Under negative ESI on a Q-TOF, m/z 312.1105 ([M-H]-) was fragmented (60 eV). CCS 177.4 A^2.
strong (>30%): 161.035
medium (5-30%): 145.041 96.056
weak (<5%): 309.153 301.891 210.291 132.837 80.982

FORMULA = C15H15N5O3
SMILES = Cc1cc(NC(=O)CCn2c(=O)[nH]c(=O)c3ccccc32)[nH]n1
